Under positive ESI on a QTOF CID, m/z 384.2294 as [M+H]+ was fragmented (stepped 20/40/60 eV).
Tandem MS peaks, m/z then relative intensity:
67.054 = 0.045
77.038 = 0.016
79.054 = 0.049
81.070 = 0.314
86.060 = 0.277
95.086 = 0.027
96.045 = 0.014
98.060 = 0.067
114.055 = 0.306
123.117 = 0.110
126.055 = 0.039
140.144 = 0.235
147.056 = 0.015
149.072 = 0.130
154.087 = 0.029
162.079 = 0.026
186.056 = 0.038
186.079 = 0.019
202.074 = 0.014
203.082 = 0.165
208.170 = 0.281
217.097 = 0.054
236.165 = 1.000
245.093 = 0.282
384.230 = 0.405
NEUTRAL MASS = 383.2209
FORMULA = C22H29N3O3
SMILES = C1CCCC2CCCN(C(=O)CCCc3nc(-c4ccc(OC)cc4)no3)C12
